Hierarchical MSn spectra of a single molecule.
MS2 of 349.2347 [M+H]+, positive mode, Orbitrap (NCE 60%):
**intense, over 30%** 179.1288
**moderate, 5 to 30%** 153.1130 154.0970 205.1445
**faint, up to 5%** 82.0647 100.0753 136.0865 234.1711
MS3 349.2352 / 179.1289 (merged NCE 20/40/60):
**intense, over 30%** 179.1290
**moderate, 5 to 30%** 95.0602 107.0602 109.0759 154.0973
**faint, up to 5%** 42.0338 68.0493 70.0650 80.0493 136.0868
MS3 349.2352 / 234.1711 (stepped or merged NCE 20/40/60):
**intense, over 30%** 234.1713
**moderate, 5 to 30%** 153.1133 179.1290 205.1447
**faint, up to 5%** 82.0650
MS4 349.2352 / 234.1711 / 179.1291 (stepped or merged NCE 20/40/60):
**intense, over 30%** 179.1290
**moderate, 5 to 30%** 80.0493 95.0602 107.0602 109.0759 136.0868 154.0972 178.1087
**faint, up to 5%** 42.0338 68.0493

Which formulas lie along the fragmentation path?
C17H29N6O2+, minus C8H14N2O2 gives C9H15N4+
C17H29N6O2+, minus C5H9NO2 gives C12H20N5+, minus C3H5N gives C9H15N4+
- Formula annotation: C17H28N6O2
- SMILES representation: Cc1cc(N(C)C)nc(N2CCN(CC(=O)N3CCOCC3)CC2)n1
